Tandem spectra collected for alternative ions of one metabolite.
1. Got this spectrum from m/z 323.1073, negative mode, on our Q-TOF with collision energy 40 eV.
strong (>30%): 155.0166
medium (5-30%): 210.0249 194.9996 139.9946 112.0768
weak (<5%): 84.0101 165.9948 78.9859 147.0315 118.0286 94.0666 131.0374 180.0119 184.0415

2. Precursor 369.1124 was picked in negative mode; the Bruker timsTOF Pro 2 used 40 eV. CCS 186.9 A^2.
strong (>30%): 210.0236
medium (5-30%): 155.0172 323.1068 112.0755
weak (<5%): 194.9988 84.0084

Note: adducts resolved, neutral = 324.1146 from 323.1073 as [M-H]-, 324.1142 from 369.1124 as [M+HCOO]-.
Formula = C15H20N2O4S
Fragments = from the [M+HCOO]- precursor, 323.1068 C15H19N2O4S-, 210.0236 C9H8NO3S-, 155.0172 C7H7O2S-, 112.0755 C6H10NO-
Smiles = CS(=O)(=O)c1ccc(CNC(=O)N2CC3CCC(C2)O3)cc1
